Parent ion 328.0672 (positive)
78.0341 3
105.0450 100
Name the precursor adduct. [M+H]+. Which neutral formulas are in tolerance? C15H10FN5OS (+2.8 ppm), C7H6F5N9O (-5.0 ppm), C14H18ClN3S2 (-9.6 ppm); 76 CHNOPSFCl formulas within 10 ppm. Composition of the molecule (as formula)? C15H10FN5OS. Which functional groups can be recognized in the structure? benzene ring, pyridine, aryl fluoride. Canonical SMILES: Fc1ccc(OCc2nn3c(-c4ccncc4)nnc3s2)cc1. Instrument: Bruker timsTOF Pro 2. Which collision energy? 60 eV. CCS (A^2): 181.3.
